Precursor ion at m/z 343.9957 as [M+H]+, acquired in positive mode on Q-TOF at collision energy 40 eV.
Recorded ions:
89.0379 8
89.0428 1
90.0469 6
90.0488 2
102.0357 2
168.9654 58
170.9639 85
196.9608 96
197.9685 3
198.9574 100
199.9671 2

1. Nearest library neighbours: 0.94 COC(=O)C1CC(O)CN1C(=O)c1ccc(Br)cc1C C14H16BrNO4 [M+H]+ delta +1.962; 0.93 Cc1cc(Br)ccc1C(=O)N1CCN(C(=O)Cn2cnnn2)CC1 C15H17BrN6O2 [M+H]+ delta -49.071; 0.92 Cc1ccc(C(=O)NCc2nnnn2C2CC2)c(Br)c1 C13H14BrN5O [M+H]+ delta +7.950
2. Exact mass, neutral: 342.9878
3. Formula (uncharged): C13H14BrNO3S
4. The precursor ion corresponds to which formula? C13H15BrNO3S+
5. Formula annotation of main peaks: 196.9608 C8H6BrO+; 168.9654 C7H6Br+; 89.0379 C7H5+
6. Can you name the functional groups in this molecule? carboxylic acid, amide, thioether, benzene ring, aryl bromide
7. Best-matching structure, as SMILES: C1SCCC1(NC(=O)c1cccc(Br)c1C)C(=O)O
